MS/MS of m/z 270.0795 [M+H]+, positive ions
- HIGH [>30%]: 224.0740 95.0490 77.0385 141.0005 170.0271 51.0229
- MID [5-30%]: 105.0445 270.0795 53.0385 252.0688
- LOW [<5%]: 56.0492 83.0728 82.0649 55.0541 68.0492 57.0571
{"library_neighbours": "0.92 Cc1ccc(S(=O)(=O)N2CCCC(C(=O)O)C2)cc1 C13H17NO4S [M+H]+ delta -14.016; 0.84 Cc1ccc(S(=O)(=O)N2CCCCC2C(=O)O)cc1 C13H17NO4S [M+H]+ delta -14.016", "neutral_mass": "269.0722", "formula": "C12H15NO4S", "fragments": "252.0688 C12H14NO3S+; 224.0740 C11H14NO2S+; 170.0271 C7H8NO2S+; 141.0005 C6H5O2S+; 95.0490 C6H7O+; 77.0385 C6H5+; 53.0385 C4H5+; 51.0229 C4H3+", "smiles": "O=C(O)C1CCCN(S(=O)(=O)c2ccccc2)C1", "instrument": "Orbitrap ID-X, MSn scans merged into one pseudo-MS2", "collision_energy": "NCE 20/30/40/60 merged"}
